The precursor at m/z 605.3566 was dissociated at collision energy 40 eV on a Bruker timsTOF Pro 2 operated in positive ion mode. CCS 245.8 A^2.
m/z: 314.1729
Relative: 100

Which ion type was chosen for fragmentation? [2M+Na]+
Molecular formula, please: C17H25NO3
